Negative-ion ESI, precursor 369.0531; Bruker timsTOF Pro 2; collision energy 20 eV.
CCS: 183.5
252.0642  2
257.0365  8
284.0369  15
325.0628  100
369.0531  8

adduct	[M-H]-
formula	C16H13F3N2O3S
groups	carboxylic acid; amide; benzene ring; thiazole; trifluoromethyl
smiles	O=C(O)c1csc(CNC(=O)C2(c3cccc(C(F)(F)F)c3)CC2)n1
